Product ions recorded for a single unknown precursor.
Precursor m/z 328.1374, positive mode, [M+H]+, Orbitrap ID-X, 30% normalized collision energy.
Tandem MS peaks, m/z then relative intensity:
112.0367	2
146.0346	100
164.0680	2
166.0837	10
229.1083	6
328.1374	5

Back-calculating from [M+H]+, 328.1374 - 1.0073 yields a neutral mass of 327.1301 Da.
Considering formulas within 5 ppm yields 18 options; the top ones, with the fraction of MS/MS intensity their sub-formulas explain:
C14H24F3NS2 -0.3 ppm, 17%
C12H21N7S2 +0.4 ppm, 17%
C14H16F3N5O -1.7 ppm, 100%
C9H22N5O6P -2.0 ppm, 16%
C11H17N7O5 +3.1 ppm, 95%
Best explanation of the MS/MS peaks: C14H16F3N5O (-1.7 ppm, RDBE 8).
Candidate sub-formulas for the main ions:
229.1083 C12H13N4O+, loss of C2H4F3N
166.0837 C7H11F3N+, loss of C7H6N4O
146.0346 C7H4N3O+, loss of C7H13F3N2
Fragmentation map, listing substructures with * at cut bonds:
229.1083 *CCC(CC*)NC(=O)c1cnn2ccncc12
166.0837 *C1CCN(CC(F)(F)F)CC1
146.0346 *C(=O)c1cnn2ccncc12
Formula C14H16F3N5O - structure O=C(NC1CCN(CC(F)(F)F)CC1)c1cnn2ccncc12.
